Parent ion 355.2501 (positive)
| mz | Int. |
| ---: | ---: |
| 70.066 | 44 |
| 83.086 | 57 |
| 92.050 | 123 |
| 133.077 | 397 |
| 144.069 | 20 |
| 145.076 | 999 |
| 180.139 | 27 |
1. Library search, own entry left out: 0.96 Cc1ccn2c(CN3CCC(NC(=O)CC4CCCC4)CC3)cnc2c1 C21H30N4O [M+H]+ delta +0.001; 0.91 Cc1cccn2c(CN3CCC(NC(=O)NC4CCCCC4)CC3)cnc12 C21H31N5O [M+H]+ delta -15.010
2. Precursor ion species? [M+H]+
3. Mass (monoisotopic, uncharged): 354.2420
4. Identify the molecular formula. C21H30N4O
5. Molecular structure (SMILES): Cc1ccn2c(CN3CCC(NC(=O)C4CCCCC4)CC3)cnc2c1
6. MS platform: Bruker timsTOF Pro 2
7. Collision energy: 60 eV
8. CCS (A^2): 199.4
